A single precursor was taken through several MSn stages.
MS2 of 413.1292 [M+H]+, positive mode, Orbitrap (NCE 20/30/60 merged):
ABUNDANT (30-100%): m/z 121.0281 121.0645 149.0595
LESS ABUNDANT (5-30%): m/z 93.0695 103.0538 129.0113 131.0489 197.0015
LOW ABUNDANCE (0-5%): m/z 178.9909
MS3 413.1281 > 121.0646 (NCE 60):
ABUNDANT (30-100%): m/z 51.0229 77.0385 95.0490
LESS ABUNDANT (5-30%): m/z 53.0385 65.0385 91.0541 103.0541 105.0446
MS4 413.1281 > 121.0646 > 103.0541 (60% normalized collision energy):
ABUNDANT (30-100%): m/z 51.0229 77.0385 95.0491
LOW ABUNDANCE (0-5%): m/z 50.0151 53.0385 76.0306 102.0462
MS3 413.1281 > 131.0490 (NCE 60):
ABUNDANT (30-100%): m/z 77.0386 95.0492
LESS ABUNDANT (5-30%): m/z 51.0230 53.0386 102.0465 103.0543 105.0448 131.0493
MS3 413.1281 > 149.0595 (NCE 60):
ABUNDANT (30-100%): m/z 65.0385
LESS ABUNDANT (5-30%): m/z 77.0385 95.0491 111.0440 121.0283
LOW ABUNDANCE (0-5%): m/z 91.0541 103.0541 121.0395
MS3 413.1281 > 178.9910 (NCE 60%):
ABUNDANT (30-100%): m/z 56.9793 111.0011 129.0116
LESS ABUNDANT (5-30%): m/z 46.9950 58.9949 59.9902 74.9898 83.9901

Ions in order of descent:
C20H21N4O4S+ -(C12H12N4O3S)-> C8H9O+ -(H2O)-> C8H7+
C20H21N4O4S+ -(C11H14N4O3S)-> C9H7O+
C20H21N4O4S+ -(C11H12N4O2S)-> C9H9O2+
C20H21N4O4S+ -(C13H18N2O2)-> C7H3N2O2S+
{"formula": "C20H20N4O4S", "smiles": "CCOc1ccccc1C(=O)N1CCN(C(=O)c2cnc3sccn3c2=O)CC1"}
